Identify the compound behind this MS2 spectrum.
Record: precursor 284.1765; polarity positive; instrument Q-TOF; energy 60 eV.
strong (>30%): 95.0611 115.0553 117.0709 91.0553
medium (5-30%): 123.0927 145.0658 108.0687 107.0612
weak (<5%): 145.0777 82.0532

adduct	[M+H]+
fragments	117.0709 C9H9+, 115.0553 C9H7+, 95.0611 C5H7N2+
diagnostic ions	91.0553 = benzyl/tropylium
formula	C17H21N3O
rdbe	9
smiles	CCn1ccnc1C(C)NC(=O)c1ccc2c(c1)CCC2
name	N-[1-(1-ethyl-1H-imidazol-2-yl)ethyl]-2,3-dihydro-1H-indene-5-carboxamide
